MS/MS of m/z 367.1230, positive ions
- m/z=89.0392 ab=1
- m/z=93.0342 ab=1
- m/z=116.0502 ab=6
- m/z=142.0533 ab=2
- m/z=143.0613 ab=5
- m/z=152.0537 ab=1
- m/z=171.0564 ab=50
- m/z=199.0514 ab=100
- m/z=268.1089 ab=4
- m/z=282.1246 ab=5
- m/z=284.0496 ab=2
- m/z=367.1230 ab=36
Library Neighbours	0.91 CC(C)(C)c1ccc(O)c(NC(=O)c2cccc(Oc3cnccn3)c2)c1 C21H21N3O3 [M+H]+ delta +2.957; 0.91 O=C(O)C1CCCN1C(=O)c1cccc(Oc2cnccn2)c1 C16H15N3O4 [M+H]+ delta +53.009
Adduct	[M+H]+
Neutral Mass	366.1150
Formula	C19H18N4O2S
Rdbe	13
Groups	amide; benzene ring; piperidine; thiazole
Smiles	O=C(c1cccc(Oc2cnccn2)c1)N1CCCCC1c1nccs1
Name	2-{3-[2-(1,3-thiazol-2-yl)piperidine-1-carbonyl]phenoxy}pyrazine
Instrument	Bruker timsTOF Pro 2
Collision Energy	stepped 20/40/60 eV
Ccs	188.2
